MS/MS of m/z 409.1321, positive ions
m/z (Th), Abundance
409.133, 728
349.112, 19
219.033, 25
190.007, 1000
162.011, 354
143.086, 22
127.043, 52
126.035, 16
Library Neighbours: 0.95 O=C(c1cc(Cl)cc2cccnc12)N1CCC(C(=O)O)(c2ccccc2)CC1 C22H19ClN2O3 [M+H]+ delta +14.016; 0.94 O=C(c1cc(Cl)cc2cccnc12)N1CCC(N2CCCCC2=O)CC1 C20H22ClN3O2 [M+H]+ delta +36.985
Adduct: [M+H]+
Candidate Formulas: C19H22FN2O5P (-0.5 ppm), C23H21ClN2O3 (+1.8 ppm), C21H20N4O3S (-1.9 ppm), C12H27Cl2FN6O2S (-7.1 ppm), C23H20O7 (+9.6 ppm); 195 CHNOPSFCl formulas within 10 ppm
Formula: C23H21ClN2O3
Groups: ester; amide; methoxy; benzene ring; pyridine; piperidine; aryl chloride
Smiles: c1(Cl)cc(C(=O)N2CCC(C(=O)OC)(c3ccccc3)CC2)c2ncccc2c1
Instrument: Bruker timsTOF Pro 2
Collision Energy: 20/40/60 eV combined
Ccs: 196.3
